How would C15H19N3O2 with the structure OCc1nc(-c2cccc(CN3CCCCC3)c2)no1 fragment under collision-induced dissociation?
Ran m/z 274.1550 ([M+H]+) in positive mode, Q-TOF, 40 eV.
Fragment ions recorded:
{"mass_to_charge": [84.0817, 89.0394, 104.0502, 116.0503, 131.0610, 132.0457, 189.0665],
 "RelativeIntensity": [2.0, 3.1, 4.6, 14.8, 7.1, 10.1, 100.0]}
Collision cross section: 171.2
